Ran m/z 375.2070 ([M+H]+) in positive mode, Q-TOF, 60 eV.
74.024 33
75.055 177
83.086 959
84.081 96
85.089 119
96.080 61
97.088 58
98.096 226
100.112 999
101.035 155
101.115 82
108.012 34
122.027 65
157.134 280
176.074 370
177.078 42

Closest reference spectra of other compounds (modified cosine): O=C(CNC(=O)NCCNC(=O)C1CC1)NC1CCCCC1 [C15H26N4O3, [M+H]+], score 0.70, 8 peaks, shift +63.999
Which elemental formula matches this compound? C16H30N4O4S
Groups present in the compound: amide, sulfonamide, urea, piperidine
Best-matching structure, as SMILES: CS(=O)(=O)N1CCC(CNC(=O)NCC(=O)NC2CCCCC2)CC1
